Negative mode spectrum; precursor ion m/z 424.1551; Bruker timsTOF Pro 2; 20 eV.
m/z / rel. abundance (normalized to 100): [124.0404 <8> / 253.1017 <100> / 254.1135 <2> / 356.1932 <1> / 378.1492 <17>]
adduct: [M+HCOO]-
neutral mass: 379.1566
fragments: 378.1492 C18H24N3O4S-; 253.1017 C12H17N2O2S-; 124.0404 C6H6NO2-
formula: C18H25N3O4S
name: N,N-diethyl-1-[2-(5-oxopyrrolidin-2-yl)acetyl]-2,3-dihydro-1H-indole-5-sulfonamide
smiles: CCN(CC)S(=O)(=O)c1ccc2c(c1)CCN2C(=O)CC1CCC(=O)N1
